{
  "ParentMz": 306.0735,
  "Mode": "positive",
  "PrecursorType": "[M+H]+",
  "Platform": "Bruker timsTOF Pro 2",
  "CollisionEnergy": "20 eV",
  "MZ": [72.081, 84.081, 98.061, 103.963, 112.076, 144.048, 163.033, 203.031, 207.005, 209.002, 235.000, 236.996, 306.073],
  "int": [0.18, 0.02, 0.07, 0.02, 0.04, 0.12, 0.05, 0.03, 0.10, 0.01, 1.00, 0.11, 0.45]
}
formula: C14H15N3OS2
name: 2-[(3-phenyl-1,2,4-thiadiazol-5-yl)sulfanyl]-1-(pyrrolidin-1-yl)ethan-1-one
smiles: O=C(CSc1nc(-c2ccccc2)ns1)N1CCCC1
